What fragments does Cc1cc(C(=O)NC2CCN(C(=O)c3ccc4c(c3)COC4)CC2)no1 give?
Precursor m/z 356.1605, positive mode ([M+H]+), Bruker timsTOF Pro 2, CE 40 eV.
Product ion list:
147.0450, 999 <C9H7O2+>
119.0500, 685 <C8H7O+>
91.0554, 295 <C7H7+>
CCS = 192.9
